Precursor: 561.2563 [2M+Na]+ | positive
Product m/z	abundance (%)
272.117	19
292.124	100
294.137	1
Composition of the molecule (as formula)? C13H17F2N3O. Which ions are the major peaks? 292.124 C13H17F2N3NaO+; 272.117 C13H16FN3NaO+. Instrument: Bruker timsTOF Pro 2. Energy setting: 40 eV. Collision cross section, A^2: 230.2.
